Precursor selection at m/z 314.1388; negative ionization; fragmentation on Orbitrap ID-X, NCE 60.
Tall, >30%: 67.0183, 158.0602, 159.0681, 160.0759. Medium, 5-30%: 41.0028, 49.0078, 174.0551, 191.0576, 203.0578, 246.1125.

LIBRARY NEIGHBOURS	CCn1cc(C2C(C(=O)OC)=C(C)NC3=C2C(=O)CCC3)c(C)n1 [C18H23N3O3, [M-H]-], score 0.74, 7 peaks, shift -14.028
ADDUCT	[M-H]-
CANDIDATE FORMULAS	C12H22N5O3P (+0.2 ppm), C13H21F4NO3 (+1.0 ppm), C18H21NO4 (-3.1 ppm), C11H26NO7P (+4.4 ppm); 17 CHNOPSFCl formulas within 5 ppm
FORMULA	C18H21NO4
SMILES	N1C(C)=C(C(=O)OC(C)C)C(c2ccco2)C2=C1CCCC2=O
